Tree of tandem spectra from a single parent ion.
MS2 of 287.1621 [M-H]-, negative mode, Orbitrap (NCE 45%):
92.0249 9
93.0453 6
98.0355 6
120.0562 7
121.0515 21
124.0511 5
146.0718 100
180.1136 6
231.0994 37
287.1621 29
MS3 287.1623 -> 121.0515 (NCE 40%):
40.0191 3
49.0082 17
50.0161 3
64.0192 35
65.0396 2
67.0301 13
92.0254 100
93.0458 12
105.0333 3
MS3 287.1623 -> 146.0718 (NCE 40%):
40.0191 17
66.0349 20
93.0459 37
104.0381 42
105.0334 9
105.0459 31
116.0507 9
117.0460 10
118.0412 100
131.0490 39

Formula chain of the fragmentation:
C14H19N6O- -(C9H14N2O)-> C5H5N4-
Question: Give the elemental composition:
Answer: C14H20N6O
Question: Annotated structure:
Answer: CN(C(=O)c1n[nH]nc1-c1ccnn1C)C1CC(C)(C)C1
